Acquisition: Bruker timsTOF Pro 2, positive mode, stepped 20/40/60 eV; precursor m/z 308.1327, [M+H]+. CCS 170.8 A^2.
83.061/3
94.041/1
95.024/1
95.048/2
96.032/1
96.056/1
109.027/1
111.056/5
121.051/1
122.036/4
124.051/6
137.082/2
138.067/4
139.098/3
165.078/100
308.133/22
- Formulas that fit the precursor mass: C6H17ClF3N9 (+2.2 ppm), C14H15F2N5O (+3.1 ppm), C10H20F3NO6 (+3.7 ppm), C13H17N5O4 (-8.6 ppm); 28 CHNOPSFCl formulas within 10 ppm
- MolecularFormula: C14H15F2N5O
- Calculated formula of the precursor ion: C14H16F2N5O+
- Top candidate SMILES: CN(C)c1ncncc1NC(=O)NCc1cc(F)ccc1F
